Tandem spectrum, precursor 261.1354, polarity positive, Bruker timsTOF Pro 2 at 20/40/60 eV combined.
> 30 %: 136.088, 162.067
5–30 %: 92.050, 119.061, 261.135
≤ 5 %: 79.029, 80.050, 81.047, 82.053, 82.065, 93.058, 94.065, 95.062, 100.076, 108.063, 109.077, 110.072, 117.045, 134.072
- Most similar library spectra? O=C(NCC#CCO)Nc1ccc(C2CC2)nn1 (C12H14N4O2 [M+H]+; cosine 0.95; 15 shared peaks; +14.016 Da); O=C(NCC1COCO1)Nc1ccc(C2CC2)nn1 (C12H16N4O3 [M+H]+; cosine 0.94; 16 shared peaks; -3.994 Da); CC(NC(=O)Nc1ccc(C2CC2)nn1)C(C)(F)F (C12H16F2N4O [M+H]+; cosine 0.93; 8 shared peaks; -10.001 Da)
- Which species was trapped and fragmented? [M+H]+
- Assigned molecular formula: C13H16N4O2
- Key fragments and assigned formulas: 162.067 C8H8N3O+; 136.088 C7H10N3+; 119.061 C7H7N2+; 92.050 C6H6N+
- What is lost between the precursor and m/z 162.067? C5H9NO
- Proper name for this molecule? 1-(6-cyclopropylpyridazin-3-yl)-3-(1-hydroxypent-4-yn-2-yl)urea
- In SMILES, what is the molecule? C#CCC(CO)NC(=O)Nc1ccc(C2CC2)nn1
